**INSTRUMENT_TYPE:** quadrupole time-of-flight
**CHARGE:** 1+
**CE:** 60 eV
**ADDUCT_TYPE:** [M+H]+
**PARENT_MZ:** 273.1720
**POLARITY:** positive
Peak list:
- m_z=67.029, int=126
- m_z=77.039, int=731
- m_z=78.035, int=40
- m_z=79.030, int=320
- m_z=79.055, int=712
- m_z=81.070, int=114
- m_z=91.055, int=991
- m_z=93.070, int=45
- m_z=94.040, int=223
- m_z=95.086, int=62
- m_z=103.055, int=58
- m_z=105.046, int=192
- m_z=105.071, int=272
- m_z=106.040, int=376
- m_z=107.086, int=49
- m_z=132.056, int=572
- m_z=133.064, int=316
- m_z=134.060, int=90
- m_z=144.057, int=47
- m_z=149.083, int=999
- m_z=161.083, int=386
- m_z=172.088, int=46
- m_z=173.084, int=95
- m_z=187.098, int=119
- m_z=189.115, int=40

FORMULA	C15H20N4O
SMILES	n1c(C#N)cc(N2CC3CCC2C(CO)C3)nc1CC
